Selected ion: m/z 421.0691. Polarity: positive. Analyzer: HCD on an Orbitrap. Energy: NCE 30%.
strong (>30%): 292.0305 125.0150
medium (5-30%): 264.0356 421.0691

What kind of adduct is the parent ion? [M+H]+. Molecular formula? C19H15ClF2N4OS. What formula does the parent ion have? C19H16ClF2N4OS+. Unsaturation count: 13. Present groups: amide, thioether, benzene ring, pyrimidine, aryl fluoride, aryl chloride. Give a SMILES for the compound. c1(Cl)ccc(CNc2cc(SCC(=O)Nc3cc(F)ccc3F)ncn2)cc1.
